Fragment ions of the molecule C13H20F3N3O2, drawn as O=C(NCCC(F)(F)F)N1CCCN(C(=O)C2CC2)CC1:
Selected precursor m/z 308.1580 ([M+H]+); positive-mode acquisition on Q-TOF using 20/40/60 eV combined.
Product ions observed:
Major (30-100%): [127.0873	169.1346	195.1136	308.1591]
Moderate (5-30%): [101.1078	126.0919]
Minor (0-5%): [69.0339	84.0811	99.0557	99.0918	240.1328]
Ion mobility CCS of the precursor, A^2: 160.1
